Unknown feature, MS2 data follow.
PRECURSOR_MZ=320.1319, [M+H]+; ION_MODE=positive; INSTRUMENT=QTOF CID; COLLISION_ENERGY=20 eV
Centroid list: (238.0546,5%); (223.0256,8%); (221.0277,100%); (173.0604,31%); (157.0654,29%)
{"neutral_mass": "319.1242", "precursor_ion": "C17H22NO3S+", "fragments": "238.0546 C11H12NO3S+; 221.0277 C11H9O3S+; 157.0654 C11H9O+", "formula": "C17H21NO3S", "rdbe": "8", "groups": "methoxy; sulfonamide; benzene ring", "smiles": "COc1ccc(S(=O)(=O)NC2CCCCC2)c2ccccc12"}
